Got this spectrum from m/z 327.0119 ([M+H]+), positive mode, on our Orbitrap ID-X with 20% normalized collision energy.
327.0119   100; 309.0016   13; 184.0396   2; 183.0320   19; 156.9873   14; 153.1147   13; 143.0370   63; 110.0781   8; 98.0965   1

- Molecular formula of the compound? C14H12Cl2N2OS
- What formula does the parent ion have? C14H13Cl2N2OS+
- What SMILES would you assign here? c1(Cl)ccc(SCC(=O)Nc2ccc(Cl)c(C)n2)cc1
